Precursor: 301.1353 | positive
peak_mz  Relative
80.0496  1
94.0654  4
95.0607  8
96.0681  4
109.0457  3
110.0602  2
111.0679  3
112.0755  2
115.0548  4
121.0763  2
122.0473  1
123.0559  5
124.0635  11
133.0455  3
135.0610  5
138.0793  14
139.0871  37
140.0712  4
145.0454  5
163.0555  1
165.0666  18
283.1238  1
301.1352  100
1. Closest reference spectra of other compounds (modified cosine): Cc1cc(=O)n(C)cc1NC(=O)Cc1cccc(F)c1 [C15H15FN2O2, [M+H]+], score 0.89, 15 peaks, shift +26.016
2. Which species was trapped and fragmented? [M+H]+
3. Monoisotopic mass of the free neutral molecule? 300.1274
4. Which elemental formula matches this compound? C17H17FN2O2
5. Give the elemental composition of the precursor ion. C17H18FN2O2+
6. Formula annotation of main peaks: 165.0666 C8H9N2O2+, 139.0871 C7H11N2O+, 138.0793 C7H10N2O+, 124.0635 C6H8N2O+, 95.0607 C5H7N2+
7. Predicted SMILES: Cc1cc(=O)n(C)cc1NC(=O)C1CC1c1ccc(F)cc1
8. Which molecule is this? N-(1,4-dimethyl-6-oxo-1,6-dihydropyridin-3-yl)-2-(4-fluorophenyl)cyclopropane-1-carboxamide
9. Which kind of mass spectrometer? Bruker timsTOF Pro 2
10. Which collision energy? stepped 20/40/60 eV
11. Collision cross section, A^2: 180.0
